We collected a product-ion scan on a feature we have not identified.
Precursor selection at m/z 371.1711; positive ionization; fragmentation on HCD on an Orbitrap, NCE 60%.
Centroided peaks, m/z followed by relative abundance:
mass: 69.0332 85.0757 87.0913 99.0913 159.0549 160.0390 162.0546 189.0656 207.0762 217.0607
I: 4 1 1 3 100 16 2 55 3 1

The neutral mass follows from [M+H]+ as 371.1711 - 1.0073 = 370.1638 Da.
Of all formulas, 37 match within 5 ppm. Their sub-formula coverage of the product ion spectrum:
C19H22N4O4 -0.8 ppm, 100%
C14H23ClN8O2 +1.6 ppm, 100%
C13H23N8O3P +2.0 ppm, 100%
C12H22N10O2S -2.6 ppm, 100%
Rather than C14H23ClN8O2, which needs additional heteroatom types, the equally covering C19H22N4O4 is selected (-0.8 ppm, RDBE 11).
Main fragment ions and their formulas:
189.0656 C10H9N2O2+, loss of C9H14N2O2
160.0390 C9H6NO2+, loss of C10H17N3O2
159.0549 C9H7N2O+, loss of C10H16N2O3
69.0332 C4H5O+, loss of C15H18N4O3
Fragment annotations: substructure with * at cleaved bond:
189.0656 *Cn1cnc2cc(OC)ccc2c1=O
159.0549 *Cn1cnc2cc(*)ccc2c1=O
69.0332 *C(=O)C1CC1
Structure: N1(C(=O)C2CC2)CCN(C(=O)Cn2cnc3cc(OC)ccc3c2=O)CC1 (C19H22N4O4).
